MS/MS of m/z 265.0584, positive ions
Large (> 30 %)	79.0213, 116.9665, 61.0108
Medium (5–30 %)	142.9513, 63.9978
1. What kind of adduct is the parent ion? [M+Na]+
2. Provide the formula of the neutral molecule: C13H10N2O3
3. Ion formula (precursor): C13H10N2NaO3+
4. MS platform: Orbitrap ID-X
5. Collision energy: NCE 60%
